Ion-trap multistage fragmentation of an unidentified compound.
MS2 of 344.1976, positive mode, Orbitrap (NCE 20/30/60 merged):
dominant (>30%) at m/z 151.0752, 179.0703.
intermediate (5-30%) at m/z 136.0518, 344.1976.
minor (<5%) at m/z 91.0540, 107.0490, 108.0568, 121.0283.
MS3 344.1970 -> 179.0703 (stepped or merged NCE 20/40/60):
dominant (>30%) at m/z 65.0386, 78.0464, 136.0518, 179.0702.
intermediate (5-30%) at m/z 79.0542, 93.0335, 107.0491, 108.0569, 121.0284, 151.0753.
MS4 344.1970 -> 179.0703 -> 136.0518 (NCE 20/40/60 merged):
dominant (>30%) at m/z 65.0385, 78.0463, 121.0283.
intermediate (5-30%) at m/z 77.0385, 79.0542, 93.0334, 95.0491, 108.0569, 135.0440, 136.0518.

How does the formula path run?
C19H26N3O3+ -(C9H15N3)-> C10H11O3+ -(C2H3O)-> C8H8O2+
What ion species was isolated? [M+H]+. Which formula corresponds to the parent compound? C19H25N3O3. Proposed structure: COc1cc(C)c(C(=O)N2CCCC2c2c(C)n[nH]c2C)cc1OC.
